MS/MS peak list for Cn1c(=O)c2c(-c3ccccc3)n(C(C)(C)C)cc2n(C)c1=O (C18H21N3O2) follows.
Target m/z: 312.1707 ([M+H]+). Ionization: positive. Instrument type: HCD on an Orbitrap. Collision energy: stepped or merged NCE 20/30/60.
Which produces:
143.073 10
144.081 3
158.060 4
171.092 26
199.087 15
212.118 9 C13H14N3+
217.097 2 C12H13N2O2+
256.108 100 C14H14N3O2+
312.170 51 C18H22N3O2+
